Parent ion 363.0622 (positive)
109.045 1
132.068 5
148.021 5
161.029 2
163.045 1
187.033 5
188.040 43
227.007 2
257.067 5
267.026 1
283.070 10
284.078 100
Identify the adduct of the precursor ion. [M+H]+. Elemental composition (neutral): C17H15FN2O2S2. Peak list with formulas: 284.078 C16H13FN2S+; 283.070 C16H12FN2S+; 188.040 C10H8N2S+; 187.033 C10H7N2S+. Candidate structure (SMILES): CS(=O)(=O)Nc1ccc(-c2csc(Cc3ccc(F)cc3)n2)cc1. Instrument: Orbitrap ID-X. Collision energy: NCE 45%.
